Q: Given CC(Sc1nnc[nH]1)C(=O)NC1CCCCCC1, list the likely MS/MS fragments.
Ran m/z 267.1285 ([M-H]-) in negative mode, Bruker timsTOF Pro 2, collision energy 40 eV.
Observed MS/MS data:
98.9896 100 C4H3OS-
99.9975 69 C2H2N3S-
70.9834 14
126.0128 6 C4H4N3S-
198.0969 3 C10H16NOS-
68.0262 3 C2H2N3-
